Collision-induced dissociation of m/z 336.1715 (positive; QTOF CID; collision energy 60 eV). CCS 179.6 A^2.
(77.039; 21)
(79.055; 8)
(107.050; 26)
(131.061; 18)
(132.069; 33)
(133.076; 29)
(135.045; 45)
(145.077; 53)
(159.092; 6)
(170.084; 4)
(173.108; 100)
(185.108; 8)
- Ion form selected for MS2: [M+H]+
- Candidate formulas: C15H24F3N3S (-0.2 ppm), C12H23ClFN7O (+1.7 ppm), C20H21N3O2 (+2.5 ppm), C17H25ClF3N (+4.4 ppm), C11H24F3N3O5 (-7.7 ppm); 37 CHNOPSFCl formulas within 10 ppm
- Write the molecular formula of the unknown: C20H21N3O2
- Best-matching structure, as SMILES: Cc1ccc(O)c(C(=O)N2CCCC(c3nc4ccccc4[nH]3)C2)c1
